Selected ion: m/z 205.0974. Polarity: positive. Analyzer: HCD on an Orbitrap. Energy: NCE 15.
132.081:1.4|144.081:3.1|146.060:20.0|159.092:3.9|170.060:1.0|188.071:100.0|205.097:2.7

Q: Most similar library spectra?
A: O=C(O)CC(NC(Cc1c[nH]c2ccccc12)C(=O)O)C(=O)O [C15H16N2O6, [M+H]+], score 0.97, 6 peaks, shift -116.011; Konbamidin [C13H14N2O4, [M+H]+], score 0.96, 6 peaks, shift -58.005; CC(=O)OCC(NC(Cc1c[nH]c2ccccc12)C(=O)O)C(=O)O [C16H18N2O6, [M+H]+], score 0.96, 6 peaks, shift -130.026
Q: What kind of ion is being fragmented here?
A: [M+H]+
Q: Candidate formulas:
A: C11H12N2O2 (+1.2 ppm), C8H13FN2O3 (-4.4 ppm)
Q: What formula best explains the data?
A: C11H12N2O2
Q: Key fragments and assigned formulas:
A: 188.071 C11H10NO2+, 159.092 C10H11N2+, 144.081 C10H10N+
Q: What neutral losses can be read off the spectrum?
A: H3N (ammonia) to 188.071; CH2O2 (formic acid (or H2O + CO)) to 159.092
Q: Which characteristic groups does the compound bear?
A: carboxylic acid; primary amine; benzene ring; indole
Q: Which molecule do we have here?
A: tryptophan
Q: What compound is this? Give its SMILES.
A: [nH]1cc(CC(N)C(=O)O)c2ccccc12
